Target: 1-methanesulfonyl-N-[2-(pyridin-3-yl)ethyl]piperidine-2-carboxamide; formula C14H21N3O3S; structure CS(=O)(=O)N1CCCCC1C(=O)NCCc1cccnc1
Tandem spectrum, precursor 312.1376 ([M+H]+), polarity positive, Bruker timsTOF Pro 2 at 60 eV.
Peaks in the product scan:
tall [30-100%]: 84.0808 [C5H10N+] 106.0653 [C7H8N+]
medium [5-30%]: 83.0729 [C5H9N+] 93.0575 [C6H7N+] 121.0761 [C7H9N2+] 149.0712 [C8H9N2O+] 162.0592 [C6H12NO2S+]
short [0-5%]: 77.0384 [C6H5+] 78.0339 [C5H4N+] 82.0654 [C5H8N+]
Collision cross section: 161.1
